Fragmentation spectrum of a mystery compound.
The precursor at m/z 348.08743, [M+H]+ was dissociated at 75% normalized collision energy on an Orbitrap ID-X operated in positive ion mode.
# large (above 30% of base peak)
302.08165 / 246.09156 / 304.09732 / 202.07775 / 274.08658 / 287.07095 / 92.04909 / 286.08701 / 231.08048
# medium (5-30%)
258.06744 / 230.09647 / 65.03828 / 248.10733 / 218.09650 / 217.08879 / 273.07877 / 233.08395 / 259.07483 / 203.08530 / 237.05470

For [M+H]+ the neutral molecule weighs 348.08743 - 1.0073 = 347.0802.
Mass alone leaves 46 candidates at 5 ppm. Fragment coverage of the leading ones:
C20H13NO5 +2.3 ppm, 100%
C12H14F5NO5 +2.7 ppm, 100%
C10H11F2N7O5 +3.4 ppm, 100%
C12H17N3O7S +4.1 ppm, 100%
Coverage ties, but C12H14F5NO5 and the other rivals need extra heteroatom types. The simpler C20H13NO5 is right (+2.3 ppm; RDBE 15).
Can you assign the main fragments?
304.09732 C19H14NO3+, loss of carbon dioxide (CO2)
302.08165 C19H12NO3+, loss of formic acid (or H2O + CO) (CH2O2)
287.07095 C19H11O3+, loss of CH3NO2
286.08701 C19H12NO2+, loss of CH2O3
274.08658 C18H12NO2+, loss of C2H2O3
258.06744 C18H10O2+, loss of C2H4NO3
92.04909 C6H6N+, loss of C14H8O5
Molecule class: Benzopyrans / 1-benzopyrans
Identified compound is 5-Aminofluorescein; C20H13NO5; Nc1ccc2c(c1)C(=O)OC21c2ccc(O)cc2Oc2cc(O)ccc21
